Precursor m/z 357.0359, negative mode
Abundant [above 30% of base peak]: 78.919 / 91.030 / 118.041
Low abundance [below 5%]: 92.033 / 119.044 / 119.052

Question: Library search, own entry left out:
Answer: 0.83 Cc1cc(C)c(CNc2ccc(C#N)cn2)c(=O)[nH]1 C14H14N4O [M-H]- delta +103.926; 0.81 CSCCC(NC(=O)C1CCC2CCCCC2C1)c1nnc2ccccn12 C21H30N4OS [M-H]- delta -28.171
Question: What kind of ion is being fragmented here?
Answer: [M-H]-
Question: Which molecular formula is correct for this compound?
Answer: C16H15BrN4O
Question: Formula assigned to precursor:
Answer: C16H14BrN4O-
Question: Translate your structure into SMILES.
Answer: Cc1ccc(Br)cc1C(=O)NCCNc1ccc(C#N)cn1
Question: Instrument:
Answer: Bruker timsTOF Pro 2
Question: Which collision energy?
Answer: 60 eV
Question: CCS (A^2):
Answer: 177.7
